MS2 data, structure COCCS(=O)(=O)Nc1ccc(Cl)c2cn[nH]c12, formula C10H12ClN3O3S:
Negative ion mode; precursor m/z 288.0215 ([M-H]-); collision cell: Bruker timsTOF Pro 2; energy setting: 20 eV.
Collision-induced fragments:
[146.036 | 29; 165.010 | 91; 166.018 | 57; 192.034 | 47; 255.996 | 999; 288.021 | 61]
